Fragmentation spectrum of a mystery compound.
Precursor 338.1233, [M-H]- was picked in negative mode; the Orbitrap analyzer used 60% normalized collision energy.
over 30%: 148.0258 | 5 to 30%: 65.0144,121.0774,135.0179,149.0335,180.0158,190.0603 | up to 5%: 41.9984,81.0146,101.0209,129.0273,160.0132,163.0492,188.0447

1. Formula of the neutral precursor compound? C15H16F3N5O
2. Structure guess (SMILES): Cc1cc(NC(=O)N2CCn3nc(C(F)(F)F)cc3C2)cc(C)n1
